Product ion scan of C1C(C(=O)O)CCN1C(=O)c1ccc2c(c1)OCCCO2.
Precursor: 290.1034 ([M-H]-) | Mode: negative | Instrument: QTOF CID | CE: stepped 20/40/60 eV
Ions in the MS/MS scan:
108.0206 / 29 "C6H4O2-"
149.0606 / 102 "C9H9O2-"
192.0661 / 164 "C10H10NO3-"
246.1136 / 999 "C14H16NO3-"
290.1028 / 809 "C15H16NO5-"
Ion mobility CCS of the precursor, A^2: 179.0
